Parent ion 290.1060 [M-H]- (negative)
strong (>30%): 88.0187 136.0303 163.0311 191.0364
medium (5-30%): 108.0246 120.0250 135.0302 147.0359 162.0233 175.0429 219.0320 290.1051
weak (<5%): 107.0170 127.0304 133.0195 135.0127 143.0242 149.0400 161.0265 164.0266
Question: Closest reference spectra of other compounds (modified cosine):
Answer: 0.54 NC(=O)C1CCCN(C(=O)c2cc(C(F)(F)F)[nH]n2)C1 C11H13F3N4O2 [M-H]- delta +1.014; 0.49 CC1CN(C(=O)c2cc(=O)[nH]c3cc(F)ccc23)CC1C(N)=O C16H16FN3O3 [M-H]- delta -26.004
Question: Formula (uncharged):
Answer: C13H14FN5O2
Question: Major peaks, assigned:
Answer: 219.0320 C9H4FN4O2-, 175.0429 C8H4FN4-, 164.0266 C7H3FN3O-, 161.0265 C7H2FN4-, 136.0303 C6H3FN3-
Question: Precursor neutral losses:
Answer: C4H9N (pyrrolidine) to 219.0320
Question: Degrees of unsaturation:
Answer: 9
Question: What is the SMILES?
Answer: O=C(NCC(=O)N1CCCC1)c1cc(F)cc2n[nH]nc12
Question: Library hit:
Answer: 6-fluoro-N-[2-oxo-2-(pyrrolidin-1-yl)ethyl]-1H-1,2,3-benzotriazole-4-carboxamide
Question: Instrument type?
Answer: Bruker timsTOF Pro 2
Question: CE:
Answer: 40 eV
Question: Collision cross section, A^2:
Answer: 175.3
